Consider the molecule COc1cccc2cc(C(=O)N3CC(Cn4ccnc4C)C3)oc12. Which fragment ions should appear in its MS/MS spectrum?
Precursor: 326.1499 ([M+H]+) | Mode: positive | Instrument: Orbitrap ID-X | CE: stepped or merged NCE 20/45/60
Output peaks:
82.065 36 / 83.060 73 / 89.038 58 / 91.054 32 / 94.065 30 / 95.060 37 / 117.033 95 / 119.049 182 / 121.076 43 / 123.091 175 / 135.044 33 / 135.091 32 / 175.039 724 / 311.127 20 / 326.150 1000
